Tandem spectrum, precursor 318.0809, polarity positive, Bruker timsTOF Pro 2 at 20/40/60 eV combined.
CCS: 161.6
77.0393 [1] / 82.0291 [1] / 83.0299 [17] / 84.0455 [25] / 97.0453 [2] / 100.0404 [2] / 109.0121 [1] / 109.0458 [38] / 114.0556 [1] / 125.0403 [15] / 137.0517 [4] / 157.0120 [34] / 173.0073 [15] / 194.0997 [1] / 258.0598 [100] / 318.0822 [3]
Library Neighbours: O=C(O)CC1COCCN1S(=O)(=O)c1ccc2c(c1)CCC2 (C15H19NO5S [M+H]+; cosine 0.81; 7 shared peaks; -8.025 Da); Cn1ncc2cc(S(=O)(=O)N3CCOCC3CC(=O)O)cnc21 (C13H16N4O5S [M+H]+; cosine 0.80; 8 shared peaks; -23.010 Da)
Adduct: [M+H]+
Candidate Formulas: C13H16FNO5S (+1.0 ppm), C15H18Cl2FNO (-4.2 ppm), C11H13F2N5O2S (-6.9 ppm), C12H19Cl2F2NO2 (-7.8 ppm); 55 CHNOPSFCl formulas within 10 ppm
Formula: C13H16FNO5S
Fragments: 258.0598 C11H13FNO3S+, 173.0073 C7H6FO2S+, 157.0120 C7H6FOS+, 109.0458 C7H6F+, 84.0455 C4H6NO+
Smiles: COC(=O)C1CN(S(=O)(=O)c2ccc(C)cc2F)CCO1
Name: methyl 4-(2-fluoro-4-methylbenzenesulfonyl)morpholine-2-carboxylate
